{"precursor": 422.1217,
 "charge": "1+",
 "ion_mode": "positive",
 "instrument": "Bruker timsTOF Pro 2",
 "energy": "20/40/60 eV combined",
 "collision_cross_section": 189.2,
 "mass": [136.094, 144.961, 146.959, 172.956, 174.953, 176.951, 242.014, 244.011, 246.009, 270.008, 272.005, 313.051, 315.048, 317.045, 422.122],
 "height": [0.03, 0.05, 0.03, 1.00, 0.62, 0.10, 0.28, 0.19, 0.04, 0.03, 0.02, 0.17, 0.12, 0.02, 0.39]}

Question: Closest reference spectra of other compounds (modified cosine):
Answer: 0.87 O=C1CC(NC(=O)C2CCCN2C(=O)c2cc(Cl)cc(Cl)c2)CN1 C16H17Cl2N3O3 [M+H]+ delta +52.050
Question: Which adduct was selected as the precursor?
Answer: [M+H]+
Question: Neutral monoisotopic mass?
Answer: 421.1135
Question: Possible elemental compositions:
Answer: C12H20F5N7S2 (+0.6 ppm), C12H20F4N5O5P (+1.4 ppm), C18H23Cl2F2N3O2 (+2.1 ppm), C20H20FNO8 (-6.8 ppm), C27H16FNO3 (+7.1 ppm); 200 CHNOPSFCl formulas within 10 ppm
Question: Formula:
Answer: C18H23Cl2F2N3O2
Question: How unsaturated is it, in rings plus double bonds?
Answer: 7
Question: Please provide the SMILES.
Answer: CCN(CCNC(=O)C1CCCN1C(=O)c1cc(Cl)ccc1Cl)CC(F)F
Question: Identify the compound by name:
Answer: 1-(2,5-dichlorobenzoyl)-N-{2-[(2,2-difluoroethyl)(ethyl)amino]ethyl}pyrrolidine-2-carboxamide
